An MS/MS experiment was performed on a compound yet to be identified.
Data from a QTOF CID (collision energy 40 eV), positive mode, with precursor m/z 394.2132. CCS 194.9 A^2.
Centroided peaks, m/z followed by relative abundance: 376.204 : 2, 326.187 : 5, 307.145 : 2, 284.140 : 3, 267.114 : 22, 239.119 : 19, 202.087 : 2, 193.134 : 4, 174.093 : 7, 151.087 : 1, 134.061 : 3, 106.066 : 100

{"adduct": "[M+H]+", "fragments": "326.187 C19H24N3O2+, 267.114 C16H15N2O2+, 239.119 C15H15N2O+, 174.093 C11H12NO+, 106.066 C7H8N+", "formula": "C23H27N3O3", "rdbe": "12", "smiles": "CC(C)NC(=O)Cc1ccc(NC(=O)Cc2ccc(NC(=O)C3CC3)cc2)cc1"}
